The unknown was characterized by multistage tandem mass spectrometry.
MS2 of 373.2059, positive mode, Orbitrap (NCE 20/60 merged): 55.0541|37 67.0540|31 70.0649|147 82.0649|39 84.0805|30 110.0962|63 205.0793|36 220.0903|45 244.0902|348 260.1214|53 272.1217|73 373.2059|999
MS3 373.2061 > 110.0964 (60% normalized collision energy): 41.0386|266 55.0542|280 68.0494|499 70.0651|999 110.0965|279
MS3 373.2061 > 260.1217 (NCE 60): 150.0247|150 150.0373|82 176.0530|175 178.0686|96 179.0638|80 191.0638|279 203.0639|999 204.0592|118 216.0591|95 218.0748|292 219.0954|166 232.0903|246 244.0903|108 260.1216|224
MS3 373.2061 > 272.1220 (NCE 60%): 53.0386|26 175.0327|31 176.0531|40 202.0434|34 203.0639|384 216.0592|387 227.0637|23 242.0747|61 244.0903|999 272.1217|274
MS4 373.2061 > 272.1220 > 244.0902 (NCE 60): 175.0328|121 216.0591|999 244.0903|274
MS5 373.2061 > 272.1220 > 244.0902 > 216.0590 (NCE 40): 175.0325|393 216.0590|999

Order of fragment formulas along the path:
C20H29N4OS+ -(C13H17N3OS)-> C7H12N+
C20H29N4OS+ -(C6H11NO)-> C14H18N3S+
C20H29N4OS+ -(C5H11NO)-> C15H18N3S+ -(C2H4)-> C13H14N3S+ -(C2H4)-> C11H10N3S+
{"adduct": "[M+H]+", "formula": "C20H28N4OS", "smiles": "C1CCc2c(sc3nc(C)nc(NC4CCN(C5CCOCC5)C4)c23)C1"}
